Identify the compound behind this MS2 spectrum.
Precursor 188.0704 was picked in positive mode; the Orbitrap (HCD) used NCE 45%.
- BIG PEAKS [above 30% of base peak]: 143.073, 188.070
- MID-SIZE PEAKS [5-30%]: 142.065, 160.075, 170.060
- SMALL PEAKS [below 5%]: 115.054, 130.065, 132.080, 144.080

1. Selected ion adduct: [M+H]+
2. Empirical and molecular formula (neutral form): C11H9NO2
3. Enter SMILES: O=C(O)Cc1cnc2ccccc2c1
4. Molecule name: 2-(QUINOLIN-3-YL)ACETIC ACID
